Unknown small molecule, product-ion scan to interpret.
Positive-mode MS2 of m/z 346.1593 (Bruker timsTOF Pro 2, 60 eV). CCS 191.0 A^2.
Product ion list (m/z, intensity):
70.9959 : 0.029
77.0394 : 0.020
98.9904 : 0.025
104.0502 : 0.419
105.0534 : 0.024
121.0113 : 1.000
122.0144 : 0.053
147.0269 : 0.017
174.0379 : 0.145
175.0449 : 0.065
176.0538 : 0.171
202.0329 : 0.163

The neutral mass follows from [M+H]+ as 346.1593 - 1.0073 = 345.1520 Da.
A 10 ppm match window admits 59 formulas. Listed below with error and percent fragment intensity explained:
C15H24FN3O3S -0.6 ppm, 80%
C11H23N9S2 +0.7 ppm, 78%
C16H28NO3PS -2.1 ppm, 79%
C18H23N3O2S +2.7 ppm, 94%
C13H24ClN7S +5.2 ppm, 87%
Fragment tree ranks C18H23N3O2S first (+2.7 ppm, RDBE 9).
Fragment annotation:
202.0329 C11H8NOS+, loss of C7H16N2O
176.0538 C10H10NS+, loss of C8H14N2O2
174.0379 C10H8NS+, loss of C8H16N2O2
104.0502 C7H6N+, loss of C11H18N2O2S
Fragment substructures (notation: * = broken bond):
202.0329 *C(=O)c1sc(-c2ccccc2)nc1C
176.0538 *c1sc(-c2ccccc2)nc1C
174.0379 *c1sc(-c2ccccc2)nc1C
Output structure CNC(=O)C(CC(C)C)NC(=O)c1sc(-c2ccccc2)nc1C, formula C18H23N3O2S.
